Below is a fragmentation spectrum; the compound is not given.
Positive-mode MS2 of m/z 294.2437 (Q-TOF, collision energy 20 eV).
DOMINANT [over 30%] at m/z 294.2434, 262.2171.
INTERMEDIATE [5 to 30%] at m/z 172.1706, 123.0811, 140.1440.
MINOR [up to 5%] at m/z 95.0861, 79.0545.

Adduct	[M+H]+
Formula	C18H31NO2
Smiles	COCCC1(CNC(=O)C2C3CCCCC32)CCCCC1
